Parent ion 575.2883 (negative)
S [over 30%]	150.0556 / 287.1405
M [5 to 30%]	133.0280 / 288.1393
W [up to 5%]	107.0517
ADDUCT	[2M-H]-
NEUTRAL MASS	288.1474
FORMULA	C16H20N2O3
SMILES	CC1CC1N1CC(NC(=O)Cc2ccccc2O)CC1=O
INSTRUMENT	Bruker timsTOF Pro 2
COLLISION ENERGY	20/40/60 eV combined
CCS	230.3
